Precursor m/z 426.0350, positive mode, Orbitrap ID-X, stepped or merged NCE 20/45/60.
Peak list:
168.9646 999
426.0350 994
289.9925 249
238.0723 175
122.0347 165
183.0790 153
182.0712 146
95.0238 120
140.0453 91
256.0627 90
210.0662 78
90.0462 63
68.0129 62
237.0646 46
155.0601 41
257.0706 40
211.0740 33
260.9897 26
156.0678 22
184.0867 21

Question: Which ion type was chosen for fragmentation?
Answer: [M+H]+
Question: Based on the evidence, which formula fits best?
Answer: C19H13BrFN5O
Question: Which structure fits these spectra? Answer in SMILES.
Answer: Fc1ccccc1-c1noc(-c2cncnc2NCc2ccccc2Br)n1
